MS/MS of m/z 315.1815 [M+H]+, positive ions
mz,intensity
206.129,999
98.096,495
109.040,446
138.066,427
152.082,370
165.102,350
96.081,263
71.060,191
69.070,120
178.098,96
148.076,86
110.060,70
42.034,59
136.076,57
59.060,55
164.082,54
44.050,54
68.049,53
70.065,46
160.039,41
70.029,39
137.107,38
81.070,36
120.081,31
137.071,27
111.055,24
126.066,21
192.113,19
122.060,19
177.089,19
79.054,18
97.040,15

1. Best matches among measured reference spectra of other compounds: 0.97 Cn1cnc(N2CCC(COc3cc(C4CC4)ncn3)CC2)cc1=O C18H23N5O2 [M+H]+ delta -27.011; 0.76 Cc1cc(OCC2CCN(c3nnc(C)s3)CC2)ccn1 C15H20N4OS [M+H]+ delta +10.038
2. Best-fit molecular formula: C17H22N4O2
3. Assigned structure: C1CC(COc2ncccc2C)CCN1c1cc(=O)n(C)cn1
4. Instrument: Orbitrap ID-X
5. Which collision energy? 60% (normalized)
